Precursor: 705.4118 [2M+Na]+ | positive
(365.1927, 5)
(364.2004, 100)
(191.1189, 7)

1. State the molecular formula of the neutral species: C20H27N3O2
2. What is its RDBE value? 9
3. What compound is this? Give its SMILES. O=C(NCc1ccc2c(c1)CCC2)N1CCN(C(=O)C2CCC2)CC1
4. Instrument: Bruker timsTOF Pro 2
5. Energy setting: 60 eV
6. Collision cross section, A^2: 260.8
